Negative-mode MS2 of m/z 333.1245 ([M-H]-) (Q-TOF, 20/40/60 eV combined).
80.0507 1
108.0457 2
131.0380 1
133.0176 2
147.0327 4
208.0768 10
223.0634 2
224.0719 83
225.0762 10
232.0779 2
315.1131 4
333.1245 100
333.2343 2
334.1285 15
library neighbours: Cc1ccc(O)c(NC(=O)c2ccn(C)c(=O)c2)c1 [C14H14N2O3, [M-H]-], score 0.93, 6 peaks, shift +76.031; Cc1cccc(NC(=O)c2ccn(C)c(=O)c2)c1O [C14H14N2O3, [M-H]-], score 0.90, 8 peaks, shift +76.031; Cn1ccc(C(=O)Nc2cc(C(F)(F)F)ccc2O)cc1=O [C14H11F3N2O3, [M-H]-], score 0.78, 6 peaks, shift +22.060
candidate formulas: C20H18N2O3 (+0.1 ppm), C12H19F5N2O3 (+0.6 ppm), C10H16F6N6 (-6.8 ppm); 65 CHNOPSFCl formulas within 10 ppm
formula: C20H18N2O3
fragments: 315.1131 C20H15N2O2-, 224.0719 C14H10NO2-, 208.0768 C14H10NO-, 147.0327 C8H5NO2-
groups: amide; phenol; benzene ring; pyridine
smiles: c1(=O)cc(C(=O)Nc2cc(Cc3ccccc3)ccc2O)ccn1C
